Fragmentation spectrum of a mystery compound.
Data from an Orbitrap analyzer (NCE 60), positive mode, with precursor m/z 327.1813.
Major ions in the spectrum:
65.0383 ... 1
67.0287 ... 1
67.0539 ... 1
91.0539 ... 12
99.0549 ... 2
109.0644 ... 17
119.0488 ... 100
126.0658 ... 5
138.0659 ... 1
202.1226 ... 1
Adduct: [M+H]+
Formula: C18H22N4O2
Smiles: COc1cc(NC2CCN(C(=O)c3cccc(C)c3)CC2)ncn1
